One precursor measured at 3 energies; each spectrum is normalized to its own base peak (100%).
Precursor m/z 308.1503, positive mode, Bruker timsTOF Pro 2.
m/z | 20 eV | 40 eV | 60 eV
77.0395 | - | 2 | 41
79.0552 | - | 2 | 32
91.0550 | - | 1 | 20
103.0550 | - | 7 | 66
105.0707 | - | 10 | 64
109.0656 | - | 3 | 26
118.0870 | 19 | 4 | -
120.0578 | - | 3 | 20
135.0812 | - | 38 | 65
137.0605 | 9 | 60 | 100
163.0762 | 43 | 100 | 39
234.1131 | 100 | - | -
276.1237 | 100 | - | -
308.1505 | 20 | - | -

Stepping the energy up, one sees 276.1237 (C15H18NO4+) lose its lead to 137.0605 (C8H9O2+).
- State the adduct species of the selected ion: [M+H]+
- Exercise: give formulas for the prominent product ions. 276.1237 C15H18NO4+; 234.1131 C13H16NO3+; 163.0762 C10H11O2+; 137.0605 C8H9O2+; 135.0812 C9H11O+; 120.0578 C8H8O+; 118.0870 C5H12NO2+; 109.0656 C7H9O+
- Elemental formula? C16H21NO5
- Propose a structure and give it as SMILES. COC(=O)CC(C)NC(=O)C1COc2cc(OC)ccc2C1
